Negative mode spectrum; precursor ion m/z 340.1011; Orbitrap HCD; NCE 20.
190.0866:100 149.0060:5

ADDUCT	[M-H]-
FORMULA	C19H19NO3S
FRAGMENTS	190.0866 C11H12NO2-, 149.0060 C8H5OS-
SMILES	Cc1ccc(C(=O)NCC(O)c2cc(-c3ccco3)cs2)c(C)c1
